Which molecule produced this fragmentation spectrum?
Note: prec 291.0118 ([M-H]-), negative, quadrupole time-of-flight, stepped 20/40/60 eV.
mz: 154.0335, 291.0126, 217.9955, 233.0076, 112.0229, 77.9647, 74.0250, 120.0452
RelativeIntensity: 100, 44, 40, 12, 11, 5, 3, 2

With [M-H]- as the ion type, we get M = 291.0118 + 1.0073 = 292.0191.
Mass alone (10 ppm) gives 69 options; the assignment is C9H12N2O5S2, error +1.1 ppm, RDBE 5.
Identify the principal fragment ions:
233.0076 C7H9N2O3S2-, loss of C2H2O2
217.9955 C7H8NO3S2-, loss of C2H3NO2
154.0335 C7H8NOS-, loss of C2H3NO4S
112.0229 C5H6NS-, loss of C4H5NO5S
77.9647 NO2S-, loss of C9H11NO3S
Possible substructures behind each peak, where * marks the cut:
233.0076 *NS(=O)(=O)c1ccc(CNC(C)=O)s1
217.9955 *S(=O)(=O)c1ccc(CNC(C)=O)s1
154.0335 *c1ccc(CNC(C)=O)s1
112.0229 *NCc1ccc(*)s1
The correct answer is 2-[5-(acetamidomethyl)thiophene-2-sulfonamido]acetic acid, C9H12N2O5S2, SMILES C(NC(C)=O)c1ccc(S(=O)(=O)NCC(=O)O)s1.
